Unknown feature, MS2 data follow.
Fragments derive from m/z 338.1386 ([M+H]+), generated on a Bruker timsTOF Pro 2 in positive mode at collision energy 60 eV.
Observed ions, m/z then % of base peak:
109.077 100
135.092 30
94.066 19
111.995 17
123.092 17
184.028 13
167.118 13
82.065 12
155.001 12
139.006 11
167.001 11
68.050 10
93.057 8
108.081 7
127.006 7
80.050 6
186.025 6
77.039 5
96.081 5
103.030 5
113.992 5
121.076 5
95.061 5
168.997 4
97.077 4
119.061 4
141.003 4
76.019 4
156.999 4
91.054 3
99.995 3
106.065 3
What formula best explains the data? C15H20ClN5O2
Structure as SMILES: COCCn1nc(C)c(CNc2ncc(C(N)=O)cc2Cl)c1C
